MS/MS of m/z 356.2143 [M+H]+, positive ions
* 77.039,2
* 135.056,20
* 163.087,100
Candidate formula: C21H26FN3O. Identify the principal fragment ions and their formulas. 163.087 C9H11N2O+; 135.056 C7H7N2O+. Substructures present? amide; benzene ring; pyrazole; aryl fluoride. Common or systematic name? 5-cyclopropyl-1-ethyl-N-{1-[2-(4-fluorophenyl)propan-2-yl]cyclopropyl}-1H-pyrazole-3-carboxamide. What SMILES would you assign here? CCn1nc(C(=O)NC2(C(C)(C)c3ccc(F)cc3)CC2)cc1C1CC1. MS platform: Bruker timsTOF Pro 2. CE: 40 eV. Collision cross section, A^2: 185.4.
